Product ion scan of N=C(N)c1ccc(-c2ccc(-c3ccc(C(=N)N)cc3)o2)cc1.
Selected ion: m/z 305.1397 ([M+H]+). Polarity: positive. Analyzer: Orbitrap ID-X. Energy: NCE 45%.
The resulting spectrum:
288.1145:999 271.0877:531 119.0856:242 107.0854:164 135.0807:156
